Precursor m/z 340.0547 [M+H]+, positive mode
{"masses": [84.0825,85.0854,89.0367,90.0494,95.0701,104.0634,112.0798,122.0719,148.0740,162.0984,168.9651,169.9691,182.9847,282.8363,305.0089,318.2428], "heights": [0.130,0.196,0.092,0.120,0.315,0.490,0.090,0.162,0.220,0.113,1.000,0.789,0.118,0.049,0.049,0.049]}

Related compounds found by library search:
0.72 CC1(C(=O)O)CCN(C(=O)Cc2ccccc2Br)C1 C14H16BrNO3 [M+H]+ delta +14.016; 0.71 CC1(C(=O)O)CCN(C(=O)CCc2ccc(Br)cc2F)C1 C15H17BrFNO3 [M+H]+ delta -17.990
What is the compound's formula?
C15H18BrNO3
Identify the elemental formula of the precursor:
C15H19BrNO3+
Diagnostic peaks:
84.0825 = tetrahydropyridinium (piperidine type)
Sum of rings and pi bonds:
7
Which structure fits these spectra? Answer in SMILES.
O=C(O)C1CCN(C(=O)CCc2ccc(Br)cc2)CC1
Which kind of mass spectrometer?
Bruker timsTOF Pro 2
Which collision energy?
60 eV
Collision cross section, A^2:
172.2
